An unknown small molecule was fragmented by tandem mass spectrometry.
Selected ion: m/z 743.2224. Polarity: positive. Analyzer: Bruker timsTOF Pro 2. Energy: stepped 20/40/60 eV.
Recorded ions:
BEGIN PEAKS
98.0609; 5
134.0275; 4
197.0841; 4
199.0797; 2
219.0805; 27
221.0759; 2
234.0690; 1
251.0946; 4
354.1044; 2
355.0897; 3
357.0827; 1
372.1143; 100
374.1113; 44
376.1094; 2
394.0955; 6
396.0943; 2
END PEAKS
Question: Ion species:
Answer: [2M+H]+
Question: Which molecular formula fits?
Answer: C16H22ClN3O3S
Question: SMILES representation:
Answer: O=C(CCN1CCCS1(=O)=O)N1CCNCC1c1cccc(Cl)c1
